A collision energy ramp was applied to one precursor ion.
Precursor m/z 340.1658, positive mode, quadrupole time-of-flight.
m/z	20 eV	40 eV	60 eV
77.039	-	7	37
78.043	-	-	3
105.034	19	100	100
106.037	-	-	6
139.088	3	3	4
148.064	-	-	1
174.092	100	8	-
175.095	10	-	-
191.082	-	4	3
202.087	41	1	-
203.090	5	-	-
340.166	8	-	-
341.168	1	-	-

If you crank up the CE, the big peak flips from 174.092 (C11H12NO+) to 105.034 (C7H5O+).
Fragmented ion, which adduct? [M+H]+. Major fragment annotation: 202.087 C12H12NO2+; 174.092 C11H12NO+; 105.034 C7H5O+; 77.039 C6H5+. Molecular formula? C19H21N3O3. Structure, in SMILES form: COc1ccnc(N(C)C(=O)C2CCCN2C(=O)c2ccccc2)c1.
